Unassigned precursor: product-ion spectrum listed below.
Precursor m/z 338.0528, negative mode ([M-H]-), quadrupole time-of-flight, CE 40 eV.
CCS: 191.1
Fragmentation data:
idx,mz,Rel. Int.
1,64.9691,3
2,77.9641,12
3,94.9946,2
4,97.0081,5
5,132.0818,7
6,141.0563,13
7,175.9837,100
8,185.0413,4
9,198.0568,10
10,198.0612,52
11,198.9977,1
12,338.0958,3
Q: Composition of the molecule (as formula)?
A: C15H17NO4S2
Q: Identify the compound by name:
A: 2-{4-[2-(5-methylthiophene-2-sulfonamido)ethyl]phenyl}acetic acid
Q: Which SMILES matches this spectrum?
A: c1cc(C)sc1S(=O)(=O)NCCc1ccc(CC(=O)O)cc1
